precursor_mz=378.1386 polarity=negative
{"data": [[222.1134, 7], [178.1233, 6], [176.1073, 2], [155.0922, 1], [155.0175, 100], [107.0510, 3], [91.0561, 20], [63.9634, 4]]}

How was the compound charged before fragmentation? [M-H]-. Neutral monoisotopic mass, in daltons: 379.1453. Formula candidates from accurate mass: C19H25NO5S (+1.4 ppm), C10H26ClN5O8 (-2.9 ppm), C13H26N5O4PS (+4.1 ppm), C11H21F4N5O5 (-5.3 ppm), C16H27Cl2N3O3 (+7.7 ppm); 91 CHNOPSFCl formulas within 10 ppm. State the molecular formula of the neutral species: C19H25NO5S. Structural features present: carboxylic acid, amide, sulfone, benzene ring, pyrrolidine. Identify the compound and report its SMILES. Cc1ccc(S(=O)(=O)CCC(=O)N2C(C(=O)O)CC3CCCCC32)cc1. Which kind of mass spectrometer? Bruker timsTOF Pro 2. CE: 40 eV. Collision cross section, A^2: 187.4.
